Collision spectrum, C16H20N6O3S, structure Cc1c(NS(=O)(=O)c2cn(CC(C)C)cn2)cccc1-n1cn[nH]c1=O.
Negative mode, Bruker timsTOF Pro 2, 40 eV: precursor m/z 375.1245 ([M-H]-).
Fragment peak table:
187.055 100 C7H11N2O2S-
123.093 80 C7H11N2-
375.126 39 C16H19N6O3S-
131.061 19
145.064 17
188.063 8
332.119 4
122.084 3
CCS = 189.6
